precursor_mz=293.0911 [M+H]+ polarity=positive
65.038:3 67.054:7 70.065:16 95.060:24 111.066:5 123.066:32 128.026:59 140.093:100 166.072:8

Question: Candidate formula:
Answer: C12H13ClN6O
Question: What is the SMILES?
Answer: O=C(Nc1cccc(Cl)c1)NC1(c2nn[nH]n2)CCC1
Question: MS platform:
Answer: Orbitrap ID-X
Question: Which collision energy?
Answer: 20% (normalized)
